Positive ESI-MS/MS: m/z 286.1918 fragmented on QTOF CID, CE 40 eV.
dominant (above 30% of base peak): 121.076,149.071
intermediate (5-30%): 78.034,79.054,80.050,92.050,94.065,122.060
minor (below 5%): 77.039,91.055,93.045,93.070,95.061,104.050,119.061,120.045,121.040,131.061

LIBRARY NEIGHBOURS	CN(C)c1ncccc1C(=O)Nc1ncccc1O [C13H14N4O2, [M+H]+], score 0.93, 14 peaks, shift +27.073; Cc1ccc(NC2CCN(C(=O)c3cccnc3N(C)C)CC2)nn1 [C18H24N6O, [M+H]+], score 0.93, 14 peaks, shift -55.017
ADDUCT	[M+H]+
FORMULA	C17H23N3O
SMILES	CN(C)c1ncccc1C(=O)N1CC2(CCC2)C1C1CC1
